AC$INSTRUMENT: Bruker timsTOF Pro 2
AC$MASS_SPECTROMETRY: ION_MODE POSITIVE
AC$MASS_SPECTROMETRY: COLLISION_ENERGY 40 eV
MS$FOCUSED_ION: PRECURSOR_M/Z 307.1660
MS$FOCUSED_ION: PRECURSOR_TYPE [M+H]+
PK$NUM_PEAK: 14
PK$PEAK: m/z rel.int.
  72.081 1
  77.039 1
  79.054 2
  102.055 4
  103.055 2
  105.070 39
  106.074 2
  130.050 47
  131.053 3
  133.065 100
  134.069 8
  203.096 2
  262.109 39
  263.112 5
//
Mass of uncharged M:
306.1580
Composition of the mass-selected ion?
C16H23N2O4+
Assigned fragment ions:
262.109 C14H16NO4+, 133.065 C9H9O+, 130.050 C5H8NO3+, 105.070 C8H9+, 102.055 C4H8NO2+
Assignment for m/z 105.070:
C8H9+
What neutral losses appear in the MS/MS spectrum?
C2H7N (dimethylamine or ethylamine) to 262.109
Formula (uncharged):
C16H22N2O4
Calc. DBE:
7
Substructures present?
carboxylic acid; amide; tertiary amine; benzene ring
Give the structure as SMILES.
c1cccc2c1OCCC2C(=O)N(CCN(C)C)CC(=O)O
